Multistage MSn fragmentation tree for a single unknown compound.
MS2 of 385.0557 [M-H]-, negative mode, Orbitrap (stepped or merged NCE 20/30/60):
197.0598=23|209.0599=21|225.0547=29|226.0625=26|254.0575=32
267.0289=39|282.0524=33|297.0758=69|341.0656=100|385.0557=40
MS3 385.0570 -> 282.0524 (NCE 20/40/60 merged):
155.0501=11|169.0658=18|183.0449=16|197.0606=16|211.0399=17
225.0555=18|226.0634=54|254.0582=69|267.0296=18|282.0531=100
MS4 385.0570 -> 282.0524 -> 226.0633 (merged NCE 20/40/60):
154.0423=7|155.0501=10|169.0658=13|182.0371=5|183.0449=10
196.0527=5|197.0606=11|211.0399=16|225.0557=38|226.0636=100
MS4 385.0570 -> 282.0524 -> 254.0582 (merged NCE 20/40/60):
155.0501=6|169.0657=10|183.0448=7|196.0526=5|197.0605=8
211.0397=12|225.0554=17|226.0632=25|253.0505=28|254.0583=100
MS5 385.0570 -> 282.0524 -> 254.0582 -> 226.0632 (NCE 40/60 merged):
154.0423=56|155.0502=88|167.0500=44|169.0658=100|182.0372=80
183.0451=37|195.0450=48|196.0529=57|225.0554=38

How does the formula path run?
C19H13O9- -(C3H3O4)-> C16H10O5- -(C2O2)-> C14H10O3-
C19H13O9- -(C3H3O4)-> C16H10O5- -(CO)-> C15H10O4- -(CO)-> C14H10O3-
Neutral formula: C19H14O9
SMILES: COc1cc(C)c2c(c1C=O)Oc1c(c(C)c(O)c3c1C(O)OC3=O)OC2=O
Record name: Stictic acid
Source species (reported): Lobaria pulmonaria, Stereocaulon alpinum, Ramalina siliquosa, Lobaria scrobiculata, among others
